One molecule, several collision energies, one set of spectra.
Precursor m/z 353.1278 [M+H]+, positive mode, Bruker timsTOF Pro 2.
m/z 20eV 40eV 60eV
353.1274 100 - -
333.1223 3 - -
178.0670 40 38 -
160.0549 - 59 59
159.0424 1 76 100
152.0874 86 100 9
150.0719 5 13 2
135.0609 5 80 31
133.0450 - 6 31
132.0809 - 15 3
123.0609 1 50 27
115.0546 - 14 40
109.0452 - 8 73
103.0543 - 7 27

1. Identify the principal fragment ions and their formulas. 178.0670 C10H9FNO+; 160.0549 C10H7FN+; 152.0874 C9H11FN+; 135.0609 C9H8F+; 133.0450 C9H6F+; 132.0809 C9H10N+; 123.0609 C8H8F+; 115.0546 C9H7+
2. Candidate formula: C18H16F4N2O
3. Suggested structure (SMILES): O=C(NCc1cccc(C(F)(F)F)c1)N1CCc2c(F)cccc2C1
